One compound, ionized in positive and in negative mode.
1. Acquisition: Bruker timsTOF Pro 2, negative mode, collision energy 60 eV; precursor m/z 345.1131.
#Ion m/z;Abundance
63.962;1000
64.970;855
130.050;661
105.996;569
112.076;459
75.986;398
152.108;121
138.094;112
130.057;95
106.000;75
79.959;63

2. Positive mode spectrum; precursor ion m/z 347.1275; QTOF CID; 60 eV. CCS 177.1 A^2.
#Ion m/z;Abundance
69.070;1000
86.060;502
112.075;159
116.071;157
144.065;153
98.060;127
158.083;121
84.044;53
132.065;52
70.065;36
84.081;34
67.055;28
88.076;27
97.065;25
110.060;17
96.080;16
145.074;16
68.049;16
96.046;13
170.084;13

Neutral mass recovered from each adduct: 346.1204 from 345.1131 as [M-H]-, 346.1202 from 347.1275 as [M+H]+.
Q: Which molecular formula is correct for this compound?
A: C14H22N2O6S
Q: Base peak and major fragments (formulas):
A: from the [M+H]+ precursor, 116.071 C5H10NO2+; 112.075 C6H10NO+; 98.060 C5H8NO+; 86.060 C4H8NO+; 69.070 C5H9+
Q: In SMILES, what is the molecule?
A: O=C(O)C1CN(S(=O)(=O)C2CN(C(=O)C3CCCC3)C2)CCO1
